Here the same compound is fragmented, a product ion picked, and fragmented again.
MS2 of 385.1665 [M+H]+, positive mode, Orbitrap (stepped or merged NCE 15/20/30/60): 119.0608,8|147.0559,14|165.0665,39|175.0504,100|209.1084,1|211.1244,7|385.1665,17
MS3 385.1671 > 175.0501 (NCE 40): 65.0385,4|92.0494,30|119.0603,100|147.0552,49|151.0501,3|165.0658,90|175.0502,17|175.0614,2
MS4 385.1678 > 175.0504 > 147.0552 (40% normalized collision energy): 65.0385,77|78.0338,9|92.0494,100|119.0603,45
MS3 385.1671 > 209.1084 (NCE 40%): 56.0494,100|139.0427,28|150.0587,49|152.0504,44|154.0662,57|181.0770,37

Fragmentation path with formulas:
C20H22FN4O3+ -(C11H15FN2O)-> C9H7N2O2+ -(CO)-> C8H7N2O+
C20H22FN4O3+ -(C9H8N2O2)-> C11H14FN2O+
Q: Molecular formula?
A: C20H21FN4O3
Q: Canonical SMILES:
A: COc1cc(F)ccc1N1CCN(C(=O)c2ccc3[nH]c(=O)n(C)c3c2)CC1
